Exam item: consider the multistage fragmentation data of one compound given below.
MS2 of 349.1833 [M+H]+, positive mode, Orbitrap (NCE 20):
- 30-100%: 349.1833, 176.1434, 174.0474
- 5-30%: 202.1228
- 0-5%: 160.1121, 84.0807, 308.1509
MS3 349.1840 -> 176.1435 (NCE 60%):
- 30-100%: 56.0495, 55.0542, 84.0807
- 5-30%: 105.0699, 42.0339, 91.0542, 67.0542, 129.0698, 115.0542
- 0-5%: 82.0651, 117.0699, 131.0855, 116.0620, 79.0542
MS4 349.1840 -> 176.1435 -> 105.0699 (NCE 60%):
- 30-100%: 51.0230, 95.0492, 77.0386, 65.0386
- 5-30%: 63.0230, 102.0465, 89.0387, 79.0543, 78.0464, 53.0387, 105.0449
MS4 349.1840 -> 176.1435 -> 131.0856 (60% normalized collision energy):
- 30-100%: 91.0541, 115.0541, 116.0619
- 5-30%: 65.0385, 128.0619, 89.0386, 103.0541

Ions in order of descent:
C18H23F2N4O+ -(C6H5F2N3O)-> C12H18N+ -(C4H9N)-> C8H9+
C18H23F2N4O+ -(C6H5F2N3O)-> C12H18N+ -(C2H7N)-> C10H11+
Q: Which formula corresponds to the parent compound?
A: C18H22F2N4O
Q: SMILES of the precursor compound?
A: Cc1ccccc1C1CCN(C(=O)Nc2ccn(CC(F)F)n2)CC1
